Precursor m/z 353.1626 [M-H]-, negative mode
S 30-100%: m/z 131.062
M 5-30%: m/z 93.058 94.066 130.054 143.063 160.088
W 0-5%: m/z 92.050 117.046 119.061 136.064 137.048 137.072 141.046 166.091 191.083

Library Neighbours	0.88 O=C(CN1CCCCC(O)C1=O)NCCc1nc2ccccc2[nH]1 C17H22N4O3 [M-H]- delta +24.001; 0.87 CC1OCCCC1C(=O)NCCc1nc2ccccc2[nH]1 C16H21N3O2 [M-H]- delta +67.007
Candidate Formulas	C10H24FN8O3P (+1.6 ppm), C19H22N4O3 (+1.9 ppm), C17H24F2N4S (+2.5 ppm), C15H30O7S (-3.8 ppm), C12H27FN6OS2 (+7.6 ppm); 51 CHNOPSFCl formulas within 10 ppm
Formula	C19H22N4O3
Precursor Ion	C19H21N4O3-
Fragments	160.088 C9H10N3-; 143.063 C9H7N2-; 136.064 C7H8N2O-; 131.062 C8H7N2-; 130.054 C8H6N2-; 119.061 C7H7N2-; 94.066 C6H8N-; 93.058 C6H7N-
Name	ethyl 5-{[2-(1H-1,3-benzodiazol-2-yl)ethyl]carbamoyl}-2,4-dimethyl-1H-pyrrole-3-carboxylate
Smiles	CCOC(=O)c1c(C)[nH]c(C(=O)NCCc2nc3ccccc3[nH]2)c1C
Instrument	Bruker timsTOF Pro 2
Collision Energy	60 eV
Ccs	189.1
